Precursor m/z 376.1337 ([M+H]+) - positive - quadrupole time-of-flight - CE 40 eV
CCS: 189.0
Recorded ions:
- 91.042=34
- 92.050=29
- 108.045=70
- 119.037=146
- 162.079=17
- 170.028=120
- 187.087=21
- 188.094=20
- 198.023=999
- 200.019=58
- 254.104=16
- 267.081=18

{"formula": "C18H21N3O4S", "groups": "amide; phenol; aniline nitrogen; sulfonamide; benzene ring; piperazine", "smiles": "CS(=O)(=O)Nc1cccc(C(=O)N2CCN(c3ccccc3O)CC2)c1", "name": "N-{3-[4-(2-hydroxyphenyl)piperazine-1-carbonyl]phenyl}methanesulfonamide"}
